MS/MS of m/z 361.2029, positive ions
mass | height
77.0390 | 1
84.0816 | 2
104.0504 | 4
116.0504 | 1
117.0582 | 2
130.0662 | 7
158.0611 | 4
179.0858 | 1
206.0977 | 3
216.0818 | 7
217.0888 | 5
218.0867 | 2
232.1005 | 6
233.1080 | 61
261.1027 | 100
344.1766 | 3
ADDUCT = [M+H]+
FORMULA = C22H24N4O
NAME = 3-(2-methylphenyl)-1-phenyl-N-[(pyrrolidin-2-yl)methyl]-1H-pyrazole-4-carboxamide
SMILES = Cc1ccccc1-c1nn(-c2ccccc2)cc1C(=O)NCC1CCCN1
INSTRUMENT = Bruker timsTOF Pro 2
COLLISION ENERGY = 40 eV
CCS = 195.6
